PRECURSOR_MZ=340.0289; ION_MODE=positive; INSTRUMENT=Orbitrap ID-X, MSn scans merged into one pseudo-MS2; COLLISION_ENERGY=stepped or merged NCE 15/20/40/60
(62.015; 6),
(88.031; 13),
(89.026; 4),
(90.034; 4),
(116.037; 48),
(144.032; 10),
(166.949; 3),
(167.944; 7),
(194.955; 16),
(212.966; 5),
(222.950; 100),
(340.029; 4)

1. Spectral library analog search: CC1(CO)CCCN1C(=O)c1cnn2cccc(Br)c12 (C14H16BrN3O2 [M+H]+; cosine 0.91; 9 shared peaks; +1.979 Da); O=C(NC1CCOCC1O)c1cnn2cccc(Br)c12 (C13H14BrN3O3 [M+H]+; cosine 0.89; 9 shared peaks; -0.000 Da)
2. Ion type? [M+H]+
3. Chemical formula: C13H14BrN3O3
4. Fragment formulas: 222.950 C8H4BrN2O+; 194.955 C7H4BrN2+; 144.032 C8H4N2O+; 116.037 C7H4N2+
5. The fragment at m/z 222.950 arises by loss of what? C5H11NO2
6. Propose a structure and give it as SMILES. O=C(NCC1COCCO1)c1cnn2cccc(Br)c12
